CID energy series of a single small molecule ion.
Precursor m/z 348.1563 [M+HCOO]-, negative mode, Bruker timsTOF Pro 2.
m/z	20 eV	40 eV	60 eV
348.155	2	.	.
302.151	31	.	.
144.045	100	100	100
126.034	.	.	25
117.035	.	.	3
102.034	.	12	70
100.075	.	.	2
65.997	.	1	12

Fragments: 302.151 C16H20N3O3-; 144.045 C9H6NO-; 126.034 C9H4N-; 65.997 C3NO-
Formula: C16H21N3O3
Smiles: CC(C)C(CO)NC(=O)NCc1cc(-c2ccccc2)on1
